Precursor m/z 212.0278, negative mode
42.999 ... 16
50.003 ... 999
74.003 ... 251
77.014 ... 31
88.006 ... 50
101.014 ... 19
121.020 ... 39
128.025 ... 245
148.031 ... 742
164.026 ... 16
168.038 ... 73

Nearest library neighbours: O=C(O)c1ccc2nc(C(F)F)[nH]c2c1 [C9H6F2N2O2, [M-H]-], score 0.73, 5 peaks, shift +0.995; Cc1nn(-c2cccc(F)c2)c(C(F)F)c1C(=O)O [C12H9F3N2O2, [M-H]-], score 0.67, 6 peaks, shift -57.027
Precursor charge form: [M-H]-
What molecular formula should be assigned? C8H5F2N3O2
Major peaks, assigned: 168.038 C7H4F2N3-, 148.031 C7H3FN3-, 128.025 C7H2N3-
Which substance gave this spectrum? 2-(difluoromethyl)imidazo[1,2-a]pyrazine-3-carboxylic acid
Structural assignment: O=C(O)c1c(C(F)F)nc2cnccn12
Which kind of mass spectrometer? Orbitrap ID-X
Energy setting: 60% (normalized)
